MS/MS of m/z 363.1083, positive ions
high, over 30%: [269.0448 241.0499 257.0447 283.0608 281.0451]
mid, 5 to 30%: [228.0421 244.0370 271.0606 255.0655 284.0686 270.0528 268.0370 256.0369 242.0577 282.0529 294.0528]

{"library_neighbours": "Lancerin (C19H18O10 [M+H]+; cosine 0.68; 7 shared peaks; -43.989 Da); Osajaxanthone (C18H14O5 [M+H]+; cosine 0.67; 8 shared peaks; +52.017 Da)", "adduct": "[M+H]+", "formula": "C18H18O8", "class": "Organoheterocyclic compounds > Benzopyrans > 1-benzopyrans", "np_class": "Polyketides; Xanthones; Methyl xanthones", "smiles": "COc1cc(O)c(C(CO)C(O)CO)c2oc3cccc(O)c3c(=O)c12", "name": "Secosterigmatocystin", "reported_from": "Bipolaris sorokiniana, Aspergillus nidulans", "instrument": "Orbitrap ID-X", "collision_energy": "60% (normalized)"}
